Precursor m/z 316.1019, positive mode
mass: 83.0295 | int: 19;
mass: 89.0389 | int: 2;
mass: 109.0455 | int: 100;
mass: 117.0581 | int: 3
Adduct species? [M+H]+. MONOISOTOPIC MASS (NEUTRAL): 315.0941. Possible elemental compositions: C14H18FNO4S (+1.8 ppm), C9H13F4N5O3 (-2.6 ppm), C9H14ClN9O2 (-4.0 ppm), C9H19ClFN5O2S (+4.5 ppm); 47 CHNOPSFCl formulas within 10 ppm. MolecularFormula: C14H18FNO4S. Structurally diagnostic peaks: 109.0455 = fluorobenzyl. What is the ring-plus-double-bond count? 6. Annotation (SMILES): O=C(CS(=O)(=O)Cc1ccc(F)cc1)NCC1CCCO1. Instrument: Bruker timsTOF Pro 2. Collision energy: 60 eV. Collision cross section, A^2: 167.0.
